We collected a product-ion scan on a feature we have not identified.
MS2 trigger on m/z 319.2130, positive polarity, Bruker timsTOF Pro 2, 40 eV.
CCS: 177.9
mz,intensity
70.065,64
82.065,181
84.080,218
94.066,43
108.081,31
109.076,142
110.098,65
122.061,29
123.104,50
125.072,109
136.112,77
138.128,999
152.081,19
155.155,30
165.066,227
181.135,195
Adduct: [M+H]+
Formula: C17H26N4O2
Groups: methoxy, tertiary amine, urea, pyridine, piperidine
Smiles: C=C(C)CN1CCC(NC(=O)NCc2ccnc(OC)c2)CC1
